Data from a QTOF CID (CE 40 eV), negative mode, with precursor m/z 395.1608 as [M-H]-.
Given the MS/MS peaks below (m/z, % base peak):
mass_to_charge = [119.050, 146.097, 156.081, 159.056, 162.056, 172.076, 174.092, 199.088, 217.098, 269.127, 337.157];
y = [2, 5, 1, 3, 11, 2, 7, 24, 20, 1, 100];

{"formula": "C22H24N2O5", "smiles": "Cc1ccc(N2CCCC2=O)c(C(=O)NCCc2ccc(OCC(=O)O)cc2)c1"}
